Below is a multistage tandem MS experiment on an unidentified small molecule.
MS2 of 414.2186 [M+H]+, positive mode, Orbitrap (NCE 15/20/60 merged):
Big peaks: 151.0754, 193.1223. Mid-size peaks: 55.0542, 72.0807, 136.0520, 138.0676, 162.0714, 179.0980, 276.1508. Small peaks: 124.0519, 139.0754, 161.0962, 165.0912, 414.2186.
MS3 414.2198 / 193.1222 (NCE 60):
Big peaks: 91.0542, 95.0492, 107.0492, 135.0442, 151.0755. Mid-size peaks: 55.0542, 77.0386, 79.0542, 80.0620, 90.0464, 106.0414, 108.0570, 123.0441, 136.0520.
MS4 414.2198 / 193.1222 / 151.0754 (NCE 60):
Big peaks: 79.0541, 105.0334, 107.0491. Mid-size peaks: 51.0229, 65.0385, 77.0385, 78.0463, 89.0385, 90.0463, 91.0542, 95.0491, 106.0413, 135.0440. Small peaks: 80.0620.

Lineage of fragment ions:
C23H29FN3O3+, minus C11H12FN3O gives C12H17O2+, minus C3H6 gives C9H11O2+
{"formula": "C23H28FN3O3", "smiles": "COc1ccc(C(NC(=O)NCCc2c[nH]c3ccc(F)cc23)C(C)C)cc1OC"}
